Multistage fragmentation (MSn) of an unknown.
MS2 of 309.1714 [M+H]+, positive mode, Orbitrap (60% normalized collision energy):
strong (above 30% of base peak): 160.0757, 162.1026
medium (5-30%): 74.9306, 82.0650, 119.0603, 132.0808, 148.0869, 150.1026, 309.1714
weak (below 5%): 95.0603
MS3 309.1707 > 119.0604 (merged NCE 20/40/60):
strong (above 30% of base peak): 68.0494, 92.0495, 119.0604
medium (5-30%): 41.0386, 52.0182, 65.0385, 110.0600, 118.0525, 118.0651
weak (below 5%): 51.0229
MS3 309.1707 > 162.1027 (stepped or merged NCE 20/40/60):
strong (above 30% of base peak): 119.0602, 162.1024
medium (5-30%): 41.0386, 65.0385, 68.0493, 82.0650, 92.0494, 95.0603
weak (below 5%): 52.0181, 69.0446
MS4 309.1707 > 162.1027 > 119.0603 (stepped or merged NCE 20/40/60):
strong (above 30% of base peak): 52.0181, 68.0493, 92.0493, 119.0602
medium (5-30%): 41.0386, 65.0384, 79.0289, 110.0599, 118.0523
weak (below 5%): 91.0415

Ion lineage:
C18H21N4O+ -(C11H14N2O)-> C7H7N2+
C18H21N4O+ -(C9H9NO)-> C9H12N3+ -(C2H5N)-> C7H7N2+
FORMULA: C18H20N4O
SMILES: O=c1cccc2n1CC1CC2CN(c2ccnc(C3CC3)n2)C1
